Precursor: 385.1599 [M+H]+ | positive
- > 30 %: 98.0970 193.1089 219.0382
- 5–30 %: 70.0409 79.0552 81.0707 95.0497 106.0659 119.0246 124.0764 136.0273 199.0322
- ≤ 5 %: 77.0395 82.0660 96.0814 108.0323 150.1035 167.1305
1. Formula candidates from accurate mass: C8H21ClF4N10O (+0.5 ppm), C16H19F3N6O2 (+1.2 ppm), C19H21FN6S (-1.6 ppm), C15H26ClF5O3 (+9.3 ppm), C15H27ClF2N4OS (-9.4 ppm); 111 CHNOPSFCl formulas within 10 ppm
2. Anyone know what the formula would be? C16H19F3N6O2
3. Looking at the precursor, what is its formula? C16H20F3N6O2+
4. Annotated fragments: 219.0382 C8H6F3N2O2+; 193.1089 C9H13N4O+; 98.0970 C6H12N+
5. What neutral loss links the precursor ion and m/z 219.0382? C8H14N4
6. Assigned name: 4-[(1H-1,2,4-triazol-1-yl)methyl]-N-[6-(2,2,2-trifluoroethoxy)pyridin-3-yl]piperidine-1-carboxamide
7. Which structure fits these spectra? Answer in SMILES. C1(Cn2cncn2)CCN(C(=O)Nc2ccc(OCC(F)(F)F)nc2)CC1
8. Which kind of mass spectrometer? Bruker timsTOF Pro 2
9. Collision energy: 40 eV
10. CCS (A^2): 185.6
